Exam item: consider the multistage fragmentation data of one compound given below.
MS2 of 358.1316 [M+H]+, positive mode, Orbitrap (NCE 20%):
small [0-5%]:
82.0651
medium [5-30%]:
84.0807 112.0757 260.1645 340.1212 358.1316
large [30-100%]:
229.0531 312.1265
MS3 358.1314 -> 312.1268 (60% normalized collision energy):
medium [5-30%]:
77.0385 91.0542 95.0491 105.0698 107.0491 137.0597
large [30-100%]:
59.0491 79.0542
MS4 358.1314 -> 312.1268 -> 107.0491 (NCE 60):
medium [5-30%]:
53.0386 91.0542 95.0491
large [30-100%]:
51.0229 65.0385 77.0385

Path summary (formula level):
C16H24NO6S+ -(CH2O2)-> C15H22NO4S+ -(C8H15NO3S)-> C7H7O+
formula: C16H23NO6S
smiles: C1CC(C(=O)O)CN(S(=O)(=O)c2ccc(OCCOC)c(C)c2)C1
